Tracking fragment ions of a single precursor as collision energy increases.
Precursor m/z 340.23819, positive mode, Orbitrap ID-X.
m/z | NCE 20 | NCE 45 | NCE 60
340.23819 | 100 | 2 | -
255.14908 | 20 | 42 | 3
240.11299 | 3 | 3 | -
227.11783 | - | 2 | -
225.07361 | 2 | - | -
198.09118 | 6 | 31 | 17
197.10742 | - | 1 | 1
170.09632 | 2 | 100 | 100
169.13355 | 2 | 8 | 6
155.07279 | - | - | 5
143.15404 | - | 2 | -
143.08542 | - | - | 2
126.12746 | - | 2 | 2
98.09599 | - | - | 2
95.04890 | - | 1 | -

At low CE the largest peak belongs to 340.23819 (C21H30N3O+); by high CE, 170.09632 (C12H12N+) is largest.
{"adduct": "[M+H]+", "fragments": "255.14908 C16H19N2O+, 198.09118 C13H12NO+, 170.09632 C12H12N+", "formula": "C21H29N3O", "smiles": "c1ccc(CC(=O)NCCCN2CCCCC2)n1-c1ccc(C)cc1", "name": "2-[1-(4-METHYLPHENYL)-1H-PYRROL-2-YL]-N-[3-(PIPERIDIN-1-YL)PROPYL]ACETAMIDE"}
